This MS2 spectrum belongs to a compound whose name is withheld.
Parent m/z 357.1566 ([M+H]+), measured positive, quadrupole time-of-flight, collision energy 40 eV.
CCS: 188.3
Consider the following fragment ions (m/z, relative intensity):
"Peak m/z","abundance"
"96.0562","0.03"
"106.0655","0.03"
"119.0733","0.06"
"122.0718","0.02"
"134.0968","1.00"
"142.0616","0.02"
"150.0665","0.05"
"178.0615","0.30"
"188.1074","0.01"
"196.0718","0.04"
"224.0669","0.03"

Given [M+H]+, one obtains M = 357.1566 - 1.0073 = 356.1493 Da.
Formula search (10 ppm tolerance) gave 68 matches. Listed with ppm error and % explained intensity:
C11H20N10O2S +0.5 ppm, 100%
C15H21FN4O5 -0.8 ppm, 100%
C18H20N4O4 +2.4 ppm, 100%
Coverage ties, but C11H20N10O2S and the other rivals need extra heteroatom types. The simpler C18H20N4O4 is right (+2.4 ppm; RDBE 11).
Interpretation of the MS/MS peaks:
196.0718 C8H10N3O3+, loss of C10H11NO
178.0615 C8H8N3O2+, loss of C10H13NO2
150.0665 C7H8N3O+, loss of C11H13NO3
134.0968 C9H12N+, loss of C9H9N3O4
119.0733 C8H9N+, loss of C10H12N3O4
Fragmentation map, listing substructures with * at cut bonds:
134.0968 *CN(*)c1ccc(CC)cc1
119.0733 *N(*)c1ccc(CC)cc1
Compound: CCc1ccc(N2CC(C(=O)Nc3ccn(CC(=O)O)n3)CC2=O)cc1; Formula: C18H20N4O4
